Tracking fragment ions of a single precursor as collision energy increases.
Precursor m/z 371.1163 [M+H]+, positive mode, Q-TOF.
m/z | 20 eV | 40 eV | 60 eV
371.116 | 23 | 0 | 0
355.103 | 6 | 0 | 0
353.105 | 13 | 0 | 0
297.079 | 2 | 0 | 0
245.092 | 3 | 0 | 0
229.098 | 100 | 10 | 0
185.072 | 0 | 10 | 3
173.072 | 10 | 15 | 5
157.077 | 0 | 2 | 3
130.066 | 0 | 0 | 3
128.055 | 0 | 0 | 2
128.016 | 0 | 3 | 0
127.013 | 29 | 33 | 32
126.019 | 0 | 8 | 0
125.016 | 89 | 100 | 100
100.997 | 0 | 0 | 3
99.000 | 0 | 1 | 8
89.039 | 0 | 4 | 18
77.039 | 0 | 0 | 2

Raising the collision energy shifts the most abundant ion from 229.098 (C13H13N2O2+) to 125.016 (C7H6Cl+).
Proposed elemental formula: C20H19ClN2O3. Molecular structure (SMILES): O=c1ccc(-c2ccccc2)nn1CC(O)COCc1ccccc1Cl.
